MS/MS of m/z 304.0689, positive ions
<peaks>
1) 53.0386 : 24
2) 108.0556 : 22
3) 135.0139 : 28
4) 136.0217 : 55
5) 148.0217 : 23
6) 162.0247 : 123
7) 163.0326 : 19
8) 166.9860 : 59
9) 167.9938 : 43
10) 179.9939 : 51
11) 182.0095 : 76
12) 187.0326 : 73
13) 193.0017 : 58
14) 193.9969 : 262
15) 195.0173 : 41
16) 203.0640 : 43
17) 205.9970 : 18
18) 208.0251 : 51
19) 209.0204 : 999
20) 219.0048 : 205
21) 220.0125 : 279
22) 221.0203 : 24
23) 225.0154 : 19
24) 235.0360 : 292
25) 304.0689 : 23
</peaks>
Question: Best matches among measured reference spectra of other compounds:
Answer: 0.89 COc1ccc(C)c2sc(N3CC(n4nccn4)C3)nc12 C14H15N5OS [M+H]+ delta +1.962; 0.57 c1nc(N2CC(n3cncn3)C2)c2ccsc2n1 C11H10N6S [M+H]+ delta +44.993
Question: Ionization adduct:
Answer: [M+H]+
Question: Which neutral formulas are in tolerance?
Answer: C13H13N5S2 (+1.3 ppm), C11H14ClN3O5 (-1.9 ppm), C18H7F2N3 (+2.7 ppm), C17H12ClF2N (-3.3 ppm); 29 CHNOPSFCl formulas within 5 ppm
Question: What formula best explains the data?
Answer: C13H13N5S2
Question: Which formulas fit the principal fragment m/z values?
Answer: 235.0360 C11H11N2S2+, 220.0125 C10H8N2S2+, 219.0048 C10H7N2S2+, 209.0204 C9H9N2S2+, 193.9969 C8H6N2S2+
Question: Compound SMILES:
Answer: CSc1cccc2sc(N3CC(n4nccn4)C3)nc12
Question: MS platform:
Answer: Orbitrap ID-X
Question: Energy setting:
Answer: 45% (normalized)
